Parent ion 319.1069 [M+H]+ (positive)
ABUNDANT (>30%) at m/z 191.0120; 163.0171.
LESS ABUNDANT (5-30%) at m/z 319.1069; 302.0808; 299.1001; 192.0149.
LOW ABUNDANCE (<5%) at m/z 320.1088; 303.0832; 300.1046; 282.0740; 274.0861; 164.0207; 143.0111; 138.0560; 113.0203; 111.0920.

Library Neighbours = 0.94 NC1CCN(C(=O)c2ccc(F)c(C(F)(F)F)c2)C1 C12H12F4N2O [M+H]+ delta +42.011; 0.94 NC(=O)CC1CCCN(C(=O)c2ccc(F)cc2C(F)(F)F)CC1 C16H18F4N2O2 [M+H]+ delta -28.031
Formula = C14H14F4N2O2
Precursor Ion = C14H15F4N2O2+
Fragments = 302.0808 C14H12F4NO2+; 299.1001 C14H14F3N2O2+; 282.0740 C14H11F3NO2+; 191.0120 C8H3F4O+; 163.0171 C7H3F4+
Smiles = C1C(C(N)=O)C(C)CN1C(=O)c1ccc(F)cc1C(F)(F)F
Instrument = Bruker timsTOF Pro 2
Collision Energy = 20/40/60 eV combined
Ccs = 160.6
